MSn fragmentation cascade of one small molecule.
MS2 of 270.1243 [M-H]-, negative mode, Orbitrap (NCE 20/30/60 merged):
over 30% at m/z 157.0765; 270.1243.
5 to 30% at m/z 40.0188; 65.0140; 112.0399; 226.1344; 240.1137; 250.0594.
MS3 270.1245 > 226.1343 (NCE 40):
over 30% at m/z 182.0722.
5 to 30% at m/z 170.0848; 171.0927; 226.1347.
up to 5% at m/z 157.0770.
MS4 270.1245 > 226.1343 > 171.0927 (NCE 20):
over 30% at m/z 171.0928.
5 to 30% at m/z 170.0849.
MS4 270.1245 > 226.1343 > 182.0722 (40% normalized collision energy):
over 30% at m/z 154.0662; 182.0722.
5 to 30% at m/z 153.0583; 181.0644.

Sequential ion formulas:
C15H16N3O2- -(CO2)-> C14H16N3- -(C3H5N)-> C11H11N2-
C15H16N3O2- -(CO2)-> C14H16N3- -(C3H8)-> C11H8N3-
What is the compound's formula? C15H17N3O2. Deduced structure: Cc1ccc(-c2cc(C(=O)NC3(CO)CC3)[nH]n2)cc1.
